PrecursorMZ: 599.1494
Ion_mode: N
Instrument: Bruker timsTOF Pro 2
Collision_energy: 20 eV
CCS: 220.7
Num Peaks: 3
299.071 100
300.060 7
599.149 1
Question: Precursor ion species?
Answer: [2M-H]-
Question: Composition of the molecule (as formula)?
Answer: C12H16N2O5S
Question: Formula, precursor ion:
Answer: C24H31N4O10S2-
Question: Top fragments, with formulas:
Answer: 299.071 C12H15N2O5S-
